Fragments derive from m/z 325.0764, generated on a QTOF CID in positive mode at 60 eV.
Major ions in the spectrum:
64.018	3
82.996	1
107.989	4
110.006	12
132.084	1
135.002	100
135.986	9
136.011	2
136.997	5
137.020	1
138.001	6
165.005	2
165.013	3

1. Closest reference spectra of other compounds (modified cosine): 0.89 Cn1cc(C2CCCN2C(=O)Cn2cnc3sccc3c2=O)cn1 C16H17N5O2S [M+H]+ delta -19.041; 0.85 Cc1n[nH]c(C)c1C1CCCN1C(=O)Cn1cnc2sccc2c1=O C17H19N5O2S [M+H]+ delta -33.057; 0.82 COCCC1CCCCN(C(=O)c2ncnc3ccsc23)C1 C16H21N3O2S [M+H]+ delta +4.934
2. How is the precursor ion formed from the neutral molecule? [M+H]+
3. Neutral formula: C16H12N4O2S
4. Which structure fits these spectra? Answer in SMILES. n1cn(Cc2nc(-c3ccc(C)cc3)no2)c(=O)c2ccsc12
5. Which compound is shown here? 3-{[3-(4-methylphenyl)-1,2,4-oxadiazol-5-yl]methyl}-3H,4H-thieno[2,3-d]pyrimidin-4-one
